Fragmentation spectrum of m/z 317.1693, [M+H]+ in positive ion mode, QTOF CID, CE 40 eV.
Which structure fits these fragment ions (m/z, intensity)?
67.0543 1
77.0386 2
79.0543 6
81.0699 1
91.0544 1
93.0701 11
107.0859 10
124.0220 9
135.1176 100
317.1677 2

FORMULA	C18H24N2OS
GROUPS	amide; thioether; pyridine
SMILES	O=C(CSCc1cccnc1)NC12CC3CC(CC(C3)C1)C2
